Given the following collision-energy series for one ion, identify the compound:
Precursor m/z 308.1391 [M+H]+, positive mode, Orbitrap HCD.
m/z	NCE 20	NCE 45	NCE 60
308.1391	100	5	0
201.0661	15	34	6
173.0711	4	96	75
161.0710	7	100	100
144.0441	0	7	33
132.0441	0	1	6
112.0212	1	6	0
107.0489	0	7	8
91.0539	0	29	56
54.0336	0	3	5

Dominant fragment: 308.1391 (C18H18N3O2+) at low energy, 161.0710 (C9H9N2O+) at high energy.
Q: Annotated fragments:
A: 201.0661 C11H9N2O2+, 173.0711 C10H9N2O+, 161.0710 C9H9N2O+, 144.0441 C9H6NO+, 91.0539 C7H7+
Q: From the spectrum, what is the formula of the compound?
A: C18H17N3O2
Q: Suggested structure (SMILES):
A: Cc1nc(OCC(=O)NCc2ccccc2)c2ccccc2n1
